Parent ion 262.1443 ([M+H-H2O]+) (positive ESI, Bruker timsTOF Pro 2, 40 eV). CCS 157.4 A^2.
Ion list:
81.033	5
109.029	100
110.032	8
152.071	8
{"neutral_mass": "279.1471", "precursor_ion": "C15H20NO3+", "fragments": "152.071 C8H10NO2+, 109.029 C6H5O2+, 81.033 C5H5O+", "formula": "C15H21NO4", "rdbe": "6", "groups": "amide, alcohol, morpholine, furan", "smiles": "Cc1cc(C(=O)N2CCOCC2C2CCCC2O)co1", "name": "2-[4-(5-methylfuran-3-carbonyl)morpholin-3-yl]cyclopentan-1-ol"}
